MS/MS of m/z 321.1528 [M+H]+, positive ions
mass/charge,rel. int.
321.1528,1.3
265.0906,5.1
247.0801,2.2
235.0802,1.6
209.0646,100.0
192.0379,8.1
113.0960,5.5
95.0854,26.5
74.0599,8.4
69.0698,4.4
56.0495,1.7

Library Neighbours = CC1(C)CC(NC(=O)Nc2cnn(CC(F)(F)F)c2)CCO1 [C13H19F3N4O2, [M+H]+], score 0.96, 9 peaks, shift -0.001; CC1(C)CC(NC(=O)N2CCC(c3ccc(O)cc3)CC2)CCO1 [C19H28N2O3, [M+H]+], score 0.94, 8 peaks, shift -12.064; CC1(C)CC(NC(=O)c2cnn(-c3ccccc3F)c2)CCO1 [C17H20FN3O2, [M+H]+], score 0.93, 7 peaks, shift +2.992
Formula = C13H19F3N4O2
Rdbe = 5
Name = 1-(2,2-dimethyloxan-4-yl)-3-[1-(2,2,2-trifluoroethyl)-1H-pyrazol-3-yl]urea
Smiles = CC1(C)CC(NC(=O)Nc2ccn(CC(F)(F)F)n2)CCO1
Instrument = Orbitrap ID-X
Collision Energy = NCE 20
